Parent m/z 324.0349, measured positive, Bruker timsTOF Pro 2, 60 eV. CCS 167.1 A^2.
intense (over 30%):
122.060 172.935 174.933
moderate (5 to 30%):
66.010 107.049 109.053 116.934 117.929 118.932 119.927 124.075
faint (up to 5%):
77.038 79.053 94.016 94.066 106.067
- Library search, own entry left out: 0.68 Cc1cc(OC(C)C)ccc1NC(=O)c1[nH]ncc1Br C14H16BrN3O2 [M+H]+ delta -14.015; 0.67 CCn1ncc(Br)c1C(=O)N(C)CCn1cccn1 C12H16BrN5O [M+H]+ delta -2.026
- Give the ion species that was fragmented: [M+H]+
- Empirical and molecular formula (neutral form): C13H14BrN3O2
- Which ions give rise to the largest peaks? 172.935 C4H2BrN2O+; 124.075 C7H10NO+; 122.060 C7H8NO+; 107.049 C7H7O+; 94.066 C6H8N+
- Can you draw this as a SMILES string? CCOc1ccc(NC(=O)c2[nH]ncc2Br)cc1C
